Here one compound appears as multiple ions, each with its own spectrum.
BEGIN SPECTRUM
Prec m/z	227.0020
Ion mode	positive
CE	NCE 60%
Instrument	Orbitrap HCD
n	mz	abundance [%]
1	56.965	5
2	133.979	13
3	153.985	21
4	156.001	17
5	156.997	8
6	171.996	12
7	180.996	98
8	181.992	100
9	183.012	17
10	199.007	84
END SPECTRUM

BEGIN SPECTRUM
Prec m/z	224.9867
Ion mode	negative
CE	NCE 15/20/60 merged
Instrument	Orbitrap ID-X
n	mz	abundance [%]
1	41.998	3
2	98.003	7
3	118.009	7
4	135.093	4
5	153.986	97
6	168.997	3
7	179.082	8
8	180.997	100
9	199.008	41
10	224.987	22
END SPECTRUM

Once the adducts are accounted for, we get 225.9947 from 227.0020 as [M+H]+; 225.9940 from 224.9867 as [M-H]-.
Neutral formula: C9H4ClFN2O2. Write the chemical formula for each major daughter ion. from the [M+H]+ precursor, 199.007 C8H5ClFN2O+; 183.012 C8H5ClFN2+; 180.996 C8H3ClFN2+. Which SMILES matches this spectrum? O=C(O)c1ncc2cc(Cl)c(F)cc2n1.
